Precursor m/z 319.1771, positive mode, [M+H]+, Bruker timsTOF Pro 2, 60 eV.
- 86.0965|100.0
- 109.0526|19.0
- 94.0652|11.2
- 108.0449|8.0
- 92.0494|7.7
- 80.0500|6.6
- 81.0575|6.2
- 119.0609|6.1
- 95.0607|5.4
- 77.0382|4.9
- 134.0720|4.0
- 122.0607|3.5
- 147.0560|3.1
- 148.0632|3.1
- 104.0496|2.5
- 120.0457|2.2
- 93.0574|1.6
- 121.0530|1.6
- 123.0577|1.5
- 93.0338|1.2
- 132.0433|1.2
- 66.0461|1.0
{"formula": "C16H22N4O3", "smiles": "c1(COc2ccc(NC(=O)CN(C)C(C)C)cc2)noc(C)n1"}
